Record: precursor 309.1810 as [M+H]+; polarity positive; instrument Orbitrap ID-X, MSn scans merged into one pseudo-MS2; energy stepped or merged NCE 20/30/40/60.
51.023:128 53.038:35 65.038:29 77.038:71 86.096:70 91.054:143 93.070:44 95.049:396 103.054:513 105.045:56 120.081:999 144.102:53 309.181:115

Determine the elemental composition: C16H24N2O4
Ring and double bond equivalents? 6
Biosynthetic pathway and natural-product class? Amino acids and Peptides; Small peptides
Which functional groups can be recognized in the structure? carboxylic acid; amide; alcohol; primary amine; benzene ring
Putative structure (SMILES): C(N)(Cc1ccccc1)C(O)C(=O)NC(CC(C)C)C(=O)O
Chemical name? Bestatin
Q: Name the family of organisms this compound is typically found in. Streptomycetaceae
